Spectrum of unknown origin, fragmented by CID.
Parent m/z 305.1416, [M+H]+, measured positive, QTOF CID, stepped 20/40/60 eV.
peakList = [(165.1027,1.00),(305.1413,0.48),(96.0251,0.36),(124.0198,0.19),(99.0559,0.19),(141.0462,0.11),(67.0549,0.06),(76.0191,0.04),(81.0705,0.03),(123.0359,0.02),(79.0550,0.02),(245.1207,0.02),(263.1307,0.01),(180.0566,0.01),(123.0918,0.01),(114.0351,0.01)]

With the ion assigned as [M+H]+, the free molecule has mass 305.1416 - 1.0073 = 304.1343.
33 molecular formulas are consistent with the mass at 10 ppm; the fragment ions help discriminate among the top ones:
C8H17FN10S +0.3 ppm, 99%
C15H17FN4O2 +2.5 ppm, 100%
C13H22FN2O3P -2.9 ppm, 100%
C8H14F2N10O +7.6 ppm, 100%
While C15H17FN4O2 and C8H14F2N10O explain an equal share of the peaks, the assignment goes to C15H17FN4O2 (+2.5 ppm, RDBE 9).
So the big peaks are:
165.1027 C9H13N2O+, loss of C6H5FN2O
141.0462 C6H6FN2O+, loss of C9H12N2O
124.0198 C6H3FNO+, loss of C9H15N3O
99.0559 C4H7N2O+, loss of C11H11FN2O
96.0251 C5H3FN+, loss of C10H15N3O2
67.0549 C5H7+, loss of C10H11FN4O2
Fragment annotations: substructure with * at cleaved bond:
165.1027 *C1CCC(Cc2nnc(C)o2)C1
141.0462 *NC(=O)c1ncccc1F
124.0198 *C(=O)c1ncccc1F
99.0559 *Cc1nnc(C)o1
The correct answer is 3-fluoro-N-[(1S,3R)-3-[(5-methyl-1,3,4-oxadiazol-2-yl)methyl]cyclopentyl]pyridine-2-carboxamide, C15H17FN4O2, SMILES Cc1nnc(CC2CCC(NC(=O)c3ncccc3F)C2)o1.
